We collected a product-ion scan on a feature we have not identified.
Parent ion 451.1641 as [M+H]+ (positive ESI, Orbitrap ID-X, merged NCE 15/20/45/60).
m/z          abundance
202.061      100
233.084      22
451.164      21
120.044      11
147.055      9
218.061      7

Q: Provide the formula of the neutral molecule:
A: C23H23ClN6O2
Q: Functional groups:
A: amide, methoxy, benzene ring, pyrrolidine, imidazole, aryl chloride
Q: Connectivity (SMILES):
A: COc1ccc(-n2nccn2)c(C(=O)N2CCCC2(C)c2nc3c(C)c(Cl)ccc3[nH]2)c1
Q: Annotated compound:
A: Nemorexant
